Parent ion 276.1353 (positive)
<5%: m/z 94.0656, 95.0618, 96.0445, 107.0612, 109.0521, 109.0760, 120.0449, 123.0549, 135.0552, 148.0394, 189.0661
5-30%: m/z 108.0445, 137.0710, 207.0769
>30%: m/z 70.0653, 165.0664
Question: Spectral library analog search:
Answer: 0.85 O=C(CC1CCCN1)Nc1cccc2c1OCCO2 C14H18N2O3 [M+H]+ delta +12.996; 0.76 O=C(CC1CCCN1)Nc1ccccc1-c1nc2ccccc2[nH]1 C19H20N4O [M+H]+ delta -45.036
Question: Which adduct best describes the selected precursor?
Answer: [M+H]+
Question: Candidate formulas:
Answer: C11H18FN3O4 (-0.4 ppm), C14H17N3O3 (+3.8 ppm), C8H18N7O2P (+7.5 ppm), C9H17F4N3O2 (+8.5 ppm), C9H15F2N7O (-9.4 ppm); 17 CHNOPSFCl formulas within 10 ppm
Question: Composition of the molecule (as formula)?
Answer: C14H17N3O3
Question: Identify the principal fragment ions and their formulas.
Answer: 207.0769 C10H11N2O3+; 165.0664 C8H9N2O2+; 137.0710 C7H9N2O+; 108.0445 C6H6NO+; 70.0653 C4H8N+
Question: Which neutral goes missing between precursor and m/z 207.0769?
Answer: C4H7N
Question: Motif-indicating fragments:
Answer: 70.0653 = pyrrolinium (proline/pyrrolidine immonium)
Question: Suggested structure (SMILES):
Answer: O=C(CC1CCCN1)Nc1ccc2c(c1)OCC(=O)N2
Question: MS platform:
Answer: Bruker timsTOF Pro 2
Question: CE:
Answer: 40 eV
Question: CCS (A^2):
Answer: 172.1
